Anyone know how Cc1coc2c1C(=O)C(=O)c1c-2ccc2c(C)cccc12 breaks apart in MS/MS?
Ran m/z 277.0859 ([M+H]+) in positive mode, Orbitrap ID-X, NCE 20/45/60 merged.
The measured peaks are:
- dominant: 178.0779 193.1014 249.0915 277.0868
- intermediate: 169.0650 202.0779 203.0857 221.0967 231.0810 234.0679
- minor: 192.0935 206.0732
